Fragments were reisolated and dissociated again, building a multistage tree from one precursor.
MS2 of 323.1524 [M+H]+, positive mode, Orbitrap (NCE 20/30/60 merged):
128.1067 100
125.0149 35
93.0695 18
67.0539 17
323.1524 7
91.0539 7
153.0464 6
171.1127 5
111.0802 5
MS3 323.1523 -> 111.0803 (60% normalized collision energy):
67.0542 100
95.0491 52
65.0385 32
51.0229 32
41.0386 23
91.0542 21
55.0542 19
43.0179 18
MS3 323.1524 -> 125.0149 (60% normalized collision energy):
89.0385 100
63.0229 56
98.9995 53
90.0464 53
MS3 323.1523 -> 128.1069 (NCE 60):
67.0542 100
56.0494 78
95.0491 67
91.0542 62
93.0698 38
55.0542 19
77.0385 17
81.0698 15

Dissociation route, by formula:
C17H24ClN2O2+ -(C10H13ClN2O)-> C7H11O+
C17H24ClN2O2+ -(C10H18N2O2)-> C7H6Cl+
C17H24ClN2O2+ -(C10H10ClNO)-> C7H14NO+
1. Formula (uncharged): C17H23ClN2O2
2. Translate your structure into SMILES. CCC(NC(=O)N1C2CCC1C(CO)C2)c1ccc(Cl)cc1
